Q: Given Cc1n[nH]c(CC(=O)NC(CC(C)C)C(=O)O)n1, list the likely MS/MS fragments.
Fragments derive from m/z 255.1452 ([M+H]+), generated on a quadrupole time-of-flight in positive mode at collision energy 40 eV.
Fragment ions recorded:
(96.056 100%) <C4H6N3+> | (124.051 50%) <C5H6N3O+> | (86.097 20%) <C5H12N+> | (123.067 5%) <C5H7N4+>
